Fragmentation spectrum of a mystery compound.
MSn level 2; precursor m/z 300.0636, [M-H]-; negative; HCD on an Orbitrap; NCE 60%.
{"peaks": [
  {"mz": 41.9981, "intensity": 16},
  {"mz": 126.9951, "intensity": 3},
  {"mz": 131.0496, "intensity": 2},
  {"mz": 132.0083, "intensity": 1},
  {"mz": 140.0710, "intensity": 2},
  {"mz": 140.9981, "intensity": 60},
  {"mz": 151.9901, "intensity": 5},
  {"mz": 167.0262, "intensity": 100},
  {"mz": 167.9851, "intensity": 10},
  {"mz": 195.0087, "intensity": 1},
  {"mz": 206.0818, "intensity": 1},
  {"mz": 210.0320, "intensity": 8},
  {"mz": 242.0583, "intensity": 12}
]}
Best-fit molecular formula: C13H16ClNO5. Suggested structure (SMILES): COC(C)(C)C(=O)Nc1ccc(OCC(=O)O)c(Cl)c1.
